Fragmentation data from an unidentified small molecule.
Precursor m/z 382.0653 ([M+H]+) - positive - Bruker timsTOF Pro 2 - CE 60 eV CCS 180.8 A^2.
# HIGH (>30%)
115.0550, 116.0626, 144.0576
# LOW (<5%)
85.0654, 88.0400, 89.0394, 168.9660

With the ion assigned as [M+H]+, the free molecule has mass 382.0653 - 1.0073 = 381.0580.
Allowing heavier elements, C17H20BrNO4 fits at +1.2 ppm (RDBE 8).
Annotated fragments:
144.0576 C10H8O+, loss of C7H13BrNO3
116.0626 C9H8+, loss of C8H13BrNO4
115.0550 C9H7+, loss of C8H14BrNO4
Compound: O=C(O)CN(C(=O)C1CC1c1cccc(Br)c1)C1CCOCC1; Formula: C17H20BrNO4
